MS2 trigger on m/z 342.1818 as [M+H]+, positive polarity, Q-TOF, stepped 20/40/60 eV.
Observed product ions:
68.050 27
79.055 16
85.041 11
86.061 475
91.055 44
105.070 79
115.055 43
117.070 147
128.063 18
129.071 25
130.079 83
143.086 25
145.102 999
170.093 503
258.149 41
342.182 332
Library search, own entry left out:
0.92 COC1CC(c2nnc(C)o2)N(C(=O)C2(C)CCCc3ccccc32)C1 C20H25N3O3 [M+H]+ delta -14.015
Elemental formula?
C19H23N3O3
Main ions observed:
170.093 C7H12N3O2+; 145.102 C11H13+; 130.079 C10H10+; 117.070 C9H9+; 115.055 C9H7+; 105.070 C8H9+; 91.055 C7H7+; 86.061 C4H8NO+
RDBE:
10
Give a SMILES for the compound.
c1cc(CC(=O)N2CC(O)CC2c2nc(C)no2)cc2c1CCCC2
